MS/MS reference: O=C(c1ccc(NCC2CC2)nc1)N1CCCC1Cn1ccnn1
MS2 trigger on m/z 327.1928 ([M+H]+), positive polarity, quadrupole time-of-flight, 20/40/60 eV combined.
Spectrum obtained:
mass/charge,Intensity %
258.1608,100
175.0874,71
121.0402,26
204.1138,6
133.0404,6
106.0531,6
CCS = 180.7
